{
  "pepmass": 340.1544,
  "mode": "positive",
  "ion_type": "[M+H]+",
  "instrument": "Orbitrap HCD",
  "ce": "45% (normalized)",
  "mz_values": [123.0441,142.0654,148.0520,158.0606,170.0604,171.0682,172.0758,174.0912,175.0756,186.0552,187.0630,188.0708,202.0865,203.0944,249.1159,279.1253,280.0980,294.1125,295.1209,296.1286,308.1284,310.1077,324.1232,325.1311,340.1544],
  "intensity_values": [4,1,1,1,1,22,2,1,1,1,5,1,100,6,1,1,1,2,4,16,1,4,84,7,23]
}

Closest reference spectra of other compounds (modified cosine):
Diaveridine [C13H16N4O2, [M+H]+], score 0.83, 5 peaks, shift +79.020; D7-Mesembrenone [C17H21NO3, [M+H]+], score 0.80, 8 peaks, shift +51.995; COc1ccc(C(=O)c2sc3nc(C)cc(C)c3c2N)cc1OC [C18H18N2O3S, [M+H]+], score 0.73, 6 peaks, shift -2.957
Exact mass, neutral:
339.1471
Possible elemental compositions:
C20H21NO4 (+0.2 ppm), C15H24F3NO2S (-2.5 ppm), C15H21F4NO3 (+4.0 ppm), C13H23F6NS (+4.7 ppm); 23 CHNOPSFCl formulas within 5 ppm
Which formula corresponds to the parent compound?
C20H21NO4
MS2 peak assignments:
325.1311 C19H19NO4+; 324.1232 C19H18NO4+; 296.1286 C18H18NO3+; 202.0865 C12H12NO2+; 171.0682 C11H9NO+
Name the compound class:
Organoheterocyclic compounds > Isoquinolines and derivatives > Benzylisoquinolines
Structure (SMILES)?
COc1ccc(Cc2nccc3cc(OC)c(OC)cc23)cc1OC
Which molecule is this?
papaverine
Predominant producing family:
Papaveraceae
